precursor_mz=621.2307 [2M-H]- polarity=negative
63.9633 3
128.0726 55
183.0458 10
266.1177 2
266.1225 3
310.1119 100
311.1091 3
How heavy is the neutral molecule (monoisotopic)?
311.1191
So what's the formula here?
C15H21NO4S
Formula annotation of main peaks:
310.1119 C15H20NO4S-; 128.0726 C6H10NO2-
Annotated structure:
CCc1ccc(CS(=O)(=O)N2CCCCC2C(=O)O)cc1
MS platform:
Bruker timsTOF Pro 2
CE:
20/40/60 eV combined
CCS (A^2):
242.0
